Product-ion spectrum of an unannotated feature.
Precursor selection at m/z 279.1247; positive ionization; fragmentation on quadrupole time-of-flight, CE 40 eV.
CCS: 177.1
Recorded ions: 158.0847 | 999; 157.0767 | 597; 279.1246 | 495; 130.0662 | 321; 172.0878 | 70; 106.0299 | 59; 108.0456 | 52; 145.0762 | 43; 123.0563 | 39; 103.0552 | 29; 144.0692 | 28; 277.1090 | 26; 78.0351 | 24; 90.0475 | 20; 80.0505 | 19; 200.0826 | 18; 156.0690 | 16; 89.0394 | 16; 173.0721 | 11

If [M+H]+ is correct, the neutral compound is 279.1247 - 1.0073 = 278.1174 Da.
Within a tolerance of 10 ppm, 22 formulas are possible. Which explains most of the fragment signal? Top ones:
C13H15FN4O2 -1.7 ppm, 100%
C16H14N4O +2.4 ppm, 100%
C14H19N2O2P -3.6 ppm, 100%
Candidate C16H14N4O preferred (+2.4 ppm, RDBE 12); candidates such as C13H15FN4O2 achieve the same coverage only with more heteroatom kinds.
Key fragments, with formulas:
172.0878 C10H10N3+, loss of C6H5NO
158.0847 C10H10N2+, loss of C6H5N2O
157.0767 C10H9N2+, loss of C6H6N2O
108.0456 C6H6NO+, loss of C10H9N3
106.0299 C6H4NO+, loss of C10H11N3
The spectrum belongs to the C16H14N4O compound O=C(NCc1ccc(-n2ccnc2)cc1)c1cccnc1.
